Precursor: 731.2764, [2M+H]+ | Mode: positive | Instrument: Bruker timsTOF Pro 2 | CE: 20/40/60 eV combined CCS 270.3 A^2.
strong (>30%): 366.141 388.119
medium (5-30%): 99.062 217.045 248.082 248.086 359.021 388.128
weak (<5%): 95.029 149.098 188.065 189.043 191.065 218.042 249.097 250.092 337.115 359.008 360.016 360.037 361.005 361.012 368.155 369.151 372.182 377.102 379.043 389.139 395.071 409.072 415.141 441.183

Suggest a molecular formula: C18H18F3N3O2
What's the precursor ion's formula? C36H37F6N6O4+
SMILES: CN(C(=O)c1ccc(=O)n(-c2ccccc2F)n1)C1CCC(F)(F)CC1
